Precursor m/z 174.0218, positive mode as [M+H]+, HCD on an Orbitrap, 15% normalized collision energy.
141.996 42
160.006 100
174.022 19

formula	C6H7NO3S
precursor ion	C6H8NO3S+
rdbe	4
smiles	n1cc(C(=O)O)sc1COC
